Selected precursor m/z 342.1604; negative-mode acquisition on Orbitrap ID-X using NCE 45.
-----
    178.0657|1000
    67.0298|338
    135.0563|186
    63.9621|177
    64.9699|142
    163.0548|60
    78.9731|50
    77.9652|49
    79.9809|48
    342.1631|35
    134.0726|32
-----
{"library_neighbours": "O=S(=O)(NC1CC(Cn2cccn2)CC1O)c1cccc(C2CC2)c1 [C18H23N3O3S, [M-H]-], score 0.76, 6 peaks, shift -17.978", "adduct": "[M-H]-", "candidate_formulas": "C14H25N5O3S (-0.4 ppm), C13H27ClFN3O4 (+0.8 ppm), C14H22F5N3O (-1.8 ppm), C14H28ClF2N3S (+4.7 ppm); 21 CHNOPSFCl formulas within 5 ppm", "formula": "C14H25N5O3S", "smiles": "CN1CCN(S(=O)(=O)NC2CC(Cn3cccn3)CC2O)CC1"}
